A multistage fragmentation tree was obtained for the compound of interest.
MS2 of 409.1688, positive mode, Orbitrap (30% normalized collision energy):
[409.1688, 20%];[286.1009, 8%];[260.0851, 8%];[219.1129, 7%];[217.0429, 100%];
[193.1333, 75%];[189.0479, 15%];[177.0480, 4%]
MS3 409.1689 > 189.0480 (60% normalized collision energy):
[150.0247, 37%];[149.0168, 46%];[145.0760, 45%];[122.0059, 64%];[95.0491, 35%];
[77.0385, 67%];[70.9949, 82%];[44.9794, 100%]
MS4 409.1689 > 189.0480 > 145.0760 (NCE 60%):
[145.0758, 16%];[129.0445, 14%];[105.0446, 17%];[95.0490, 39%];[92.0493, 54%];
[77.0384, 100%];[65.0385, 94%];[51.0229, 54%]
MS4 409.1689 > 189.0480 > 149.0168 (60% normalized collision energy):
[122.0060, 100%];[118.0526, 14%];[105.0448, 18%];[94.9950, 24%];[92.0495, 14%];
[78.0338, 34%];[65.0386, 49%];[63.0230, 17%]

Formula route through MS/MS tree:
C22H25N4O2S+ -(C12H16N2O2)-> C10H9N2S+ -(CS)-> C9H9N2+
C22H25N4O2S+ -(C12H16N2O2)-> C10H9N2S+ -(C3H4)-> C7H5N2S+
- Precursor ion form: [M+H]+
- What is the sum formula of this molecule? C22H24N4O2S
- Write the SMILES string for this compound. COc1ccccc1N1CCN(C(=O)Cc2csc(Nc3ccccc3)n2)CC1
